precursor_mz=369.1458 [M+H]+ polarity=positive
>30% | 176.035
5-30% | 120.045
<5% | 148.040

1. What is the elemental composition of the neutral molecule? C20H20N2O5
2. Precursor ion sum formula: C20H21N2O5+
3. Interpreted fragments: 176.035 C9H6NO3+, 148.040 C8H6NO2+, 120.045 C7H6NO+
4. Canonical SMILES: COc1cc2c(cc1OC)CN(C(=O)c1cccc3c1oc(=O)n3C)CC2
5. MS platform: Bruker timsTOF Pro 2
6. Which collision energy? 40 eV
7. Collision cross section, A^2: 192.1
